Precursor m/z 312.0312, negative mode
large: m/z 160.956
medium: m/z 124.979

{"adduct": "[M-H]-", "formula": "C13H13Cl2N3O2", "groups": "amide, benzene ring, pyrazole, aryl chloride", "smiles": "Cc1cc(NC(=O)COc2ccc(Cl)cc2Cl)n(C)n1", "instrument": "Orbitrap ID-X", "collision_energy": "NCE 60"}
